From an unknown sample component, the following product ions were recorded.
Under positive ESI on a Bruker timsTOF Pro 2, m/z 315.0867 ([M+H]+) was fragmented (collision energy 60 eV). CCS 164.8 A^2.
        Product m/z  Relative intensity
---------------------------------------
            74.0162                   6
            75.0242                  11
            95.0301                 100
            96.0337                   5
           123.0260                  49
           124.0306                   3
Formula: C13H10F4N4O
Name: 7-(4-fluorobenzoyl)-3-(trifluoromethyl)-5H,6H,7H,8H-[1,2,4]triazolo[4,3-a]pyrazine
Smiles: O=C(c1ccc(F)cc1)N1CCn2c(nnc2C(F)(F)F)C1
